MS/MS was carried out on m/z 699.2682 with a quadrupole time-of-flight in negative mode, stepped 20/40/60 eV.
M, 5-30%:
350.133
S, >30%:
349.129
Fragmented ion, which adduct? [2M-H]-
Neutral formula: C19H18N4O3
Major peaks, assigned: 349.129 C19H17N4O3-
